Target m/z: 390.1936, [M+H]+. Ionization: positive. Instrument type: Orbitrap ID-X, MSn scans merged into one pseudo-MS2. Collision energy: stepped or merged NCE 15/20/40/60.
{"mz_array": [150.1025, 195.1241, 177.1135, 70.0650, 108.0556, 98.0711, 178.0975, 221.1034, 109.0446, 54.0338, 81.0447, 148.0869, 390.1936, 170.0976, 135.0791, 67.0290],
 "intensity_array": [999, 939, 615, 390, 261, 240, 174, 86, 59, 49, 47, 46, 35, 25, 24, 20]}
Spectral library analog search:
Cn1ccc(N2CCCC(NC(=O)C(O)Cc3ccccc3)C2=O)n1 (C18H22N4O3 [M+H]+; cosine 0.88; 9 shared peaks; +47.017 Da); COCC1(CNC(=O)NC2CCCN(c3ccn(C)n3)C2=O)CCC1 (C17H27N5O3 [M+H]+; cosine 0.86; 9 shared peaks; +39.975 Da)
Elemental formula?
C19H24FN5O3
Peak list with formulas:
195.1241 C9H15N4O+; 177.1135 C9H13N4+; 150.1025 C8H12N3+; 108.0556 C5H6N3+; 70.0650 C4H8N+
Compound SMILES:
Cn1ccc(N2CCCC(NC(=O)NC(CO)Cc3ccc(F)cc3)C2=O)n1
